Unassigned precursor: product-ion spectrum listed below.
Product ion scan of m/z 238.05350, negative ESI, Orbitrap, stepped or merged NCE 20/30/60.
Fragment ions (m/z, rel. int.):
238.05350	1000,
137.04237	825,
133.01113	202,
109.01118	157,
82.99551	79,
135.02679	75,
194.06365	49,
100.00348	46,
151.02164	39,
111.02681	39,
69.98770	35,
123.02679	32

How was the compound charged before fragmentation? [M-H]-
Anyone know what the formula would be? C11H13NO3S
Compound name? 2-(4,5,6,7-tetrahydro-1-benzothiophen-2-ylformamido)acetic acid
Compound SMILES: O=C(O)CNC(=O)c1cc2c(s1)CCCC2
